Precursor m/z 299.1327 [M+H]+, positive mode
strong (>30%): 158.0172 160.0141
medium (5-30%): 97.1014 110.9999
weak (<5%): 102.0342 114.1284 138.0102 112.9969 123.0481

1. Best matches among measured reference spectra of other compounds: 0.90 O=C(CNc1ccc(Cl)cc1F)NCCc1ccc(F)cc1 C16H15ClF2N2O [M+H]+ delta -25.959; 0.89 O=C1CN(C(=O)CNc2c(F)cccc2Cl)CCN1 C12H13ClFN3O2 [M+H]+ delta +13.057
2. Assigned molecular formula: C15H20ClFN2O
3. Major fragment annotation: 158.0172 C7H6ClFN+, 110.9999 C6H4Cl+, 97.1014 C7H13+
4. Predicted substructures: amide, aniline nitrogen, benzene ring, aryl fluoride, aryl chloride
5. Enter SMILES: CC1CCCCC1NC(=O)CNc1ccc(Cl)cc1F
6. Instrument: Bruker timsTOF Pro 2
7. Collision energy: 40 eV
8. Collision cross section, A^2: 173.5
